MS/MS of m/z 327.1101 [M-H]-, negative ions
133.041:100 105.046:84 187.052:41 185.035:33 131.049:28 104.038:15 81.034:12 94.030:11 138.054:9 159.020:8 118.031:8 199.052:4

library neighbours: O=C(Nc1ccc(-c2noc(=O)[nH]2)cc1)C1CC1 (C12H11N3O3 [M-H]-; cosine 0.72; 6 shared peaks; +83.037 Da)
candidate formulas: C16H16N4O4 (+0.7 ppm), C13H25FO4S2 (-1.4 ppm), C19H15F3N2 (-4.1 ppm), C10H25N4O2PS2 (+5.2 ppm), C12H12N10O2 (+8.9 ppm); 60 CHNOPSFCl formulas within 10 ppm
formula: C16H16N4O4
name: 1-cyclopropyl-5-oxo-N-[4-(5-oxo-4,5-dihydro-1,2,4-oxadiazol-3-yl)phenyl]pyrrolidine-3-carboxamide
smiles: O=C(Nc1ccc(-c2noc(=O)[nH]2)cc1)C1CC(=O)N(C2CC2)C1
instrument: Bruker timsTOF Pro 2
collision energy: 60 eV
ccs: 188.2
